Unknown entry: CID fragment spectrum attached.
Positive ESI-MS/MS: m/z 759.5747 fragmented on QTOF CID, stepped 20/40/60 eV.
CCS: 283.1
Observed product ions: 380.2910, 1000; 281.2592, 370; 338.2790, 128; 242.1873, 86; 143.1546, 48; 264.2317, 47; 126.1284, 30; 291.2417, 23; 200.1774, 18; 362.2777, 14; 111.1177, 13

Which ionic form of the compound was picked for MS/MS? [2M+H]+
What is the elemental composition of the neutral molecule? C21H37N3O3
RDBE: 5
Candidate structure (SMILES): CC(=O)NCC(=O)NCC1CCC(CNC(=O)C2CC(C(C)(C)C)C2)CC1
